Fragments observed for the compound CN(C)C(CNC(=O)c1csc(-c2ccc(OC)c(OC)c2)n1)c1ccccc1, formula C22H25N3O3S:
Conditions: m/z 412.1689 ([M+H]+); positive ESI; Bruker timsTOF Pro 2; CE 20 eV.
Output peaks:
<367.112, 100>
<412.170, 23>
<369.110, 8>
<248.038, 7>
